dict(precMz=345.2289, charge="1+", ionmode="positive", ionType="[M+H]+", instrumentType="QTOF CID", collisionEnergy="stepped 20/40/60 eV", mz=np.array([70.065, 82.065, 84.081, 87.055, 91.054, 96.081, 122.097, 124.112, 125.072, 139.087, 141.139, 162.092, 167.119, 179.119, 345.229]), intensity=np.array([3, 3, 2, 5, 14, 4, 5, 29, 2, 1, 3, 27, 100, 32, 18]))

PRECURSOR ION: C19H29N4O2+
FORMULA: C19H28N4O2
RDBE: 8
GROUPS: amide, tertiary amine, urea, benzene ring, piperidine
SMILES: O=C(NCCNC(=O)Cc1ccccc1)NC1CCN(C2CC2)CC1
